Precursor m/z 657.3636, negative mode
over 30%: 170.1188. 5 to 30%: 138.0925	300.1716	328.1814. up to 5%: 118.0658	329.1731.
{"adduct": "[2M-H]-", "formula": "C17H23N5O2", "fragments": "170.1188 C9H16NO2-, 138.0925 C8H12NO-", "smiles": "COC1CCC(CC(=O)NCc2ccc(-c3nnn[nH]3)cc2)CC1", "instrument": "Bruker timsTOF Pro 2", "collision_energy": "60 eV", "ccs": "260.4"}
